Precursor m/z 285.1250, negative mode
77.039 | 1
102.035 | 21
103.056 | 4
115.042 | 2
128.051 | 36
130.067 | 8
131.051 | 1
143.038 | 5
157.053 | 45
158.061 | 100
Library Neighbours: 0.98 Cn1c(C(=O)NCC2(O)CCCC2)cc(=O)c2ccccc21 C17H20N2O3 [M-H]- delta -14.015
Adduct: [M-H]-
Candidate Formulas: C8H20ClFN6O2 (+0.9 ppm), C16H18N2O3 (+1.9 ppm), C7H23N6O2PS (-6.3 ppm), C11H18F4N2O2 (+6.4 ppm); 31 CHNOPSFCl formulas within 10 ppm
Formula: C16H18N2O3
Fragments: 158.061 C10H8NO-, 157.053 C10H7NO-, 143.038 C9H5NO-, 130.067 C9H8N-, 128.051 C9H6N-
Smiles: Cn1c(C(=O)NCC2CCCO2)cc(=O)c2ccccc21
Instrument: Bruker timsTOF Pro 2
Collision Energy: 40 eV
Ccs: 171.3
